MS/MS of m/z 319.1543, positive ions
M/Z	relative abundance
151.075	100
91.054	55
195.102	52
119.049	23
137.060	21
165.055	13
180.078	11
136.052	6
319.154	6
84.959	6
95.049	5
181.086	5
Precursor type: [M+H]+
Candidate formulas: C9H24F2N6S2 (-0.5 ppm), C14H18F4N4 (+0.8 ppm), C18H22O5 (+0.9 ppm), C11H22N6O3S (-1.2 ppm), C11H25ClF2N4S (+4.3 ppm); 21 CHNOPSFCl formulas within 5 ppm
Predicted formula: C18H22O5
rdbe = 8
NP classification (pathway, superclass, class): Shikimates and Phenylpropanoids > Stilbenoids > Monomeric stilbenes
Deduced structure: COc1ccc(CCc2cc(OC)c(OC)c(OC)c2)cc1O
Which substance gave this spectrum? Erianin
Found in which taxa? Dendrobium chrysotoxum, Dendrobium thyrsiflorum, Dendrobium officinale
Instrument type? Orbitrap ID-X
Energy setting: merged NCE 20/30/60
